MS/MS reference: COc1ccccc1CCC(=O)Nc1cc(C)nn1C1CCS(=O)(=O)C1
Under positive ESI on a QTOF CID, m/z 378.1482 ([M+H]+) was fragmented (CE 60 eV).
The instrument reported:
# 30-100%
91.055 / 98.072 / 119.017 / 121.066
# 5-30%
81.045 / 93.071 / 105.071 / 135.081
